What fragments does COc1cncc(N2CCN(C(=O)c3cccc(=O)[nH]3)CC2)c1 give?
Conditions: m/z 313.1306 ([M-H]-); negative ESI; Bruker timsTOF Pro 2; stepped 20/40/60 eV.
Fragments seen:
313.1315 (100), 94.0305 (95), 163.0514 (52), 177.0676 (25), 201.0679 (14), 159.0564 (9), 244.0729 (6)
Ion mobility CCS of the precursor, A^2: 173.2
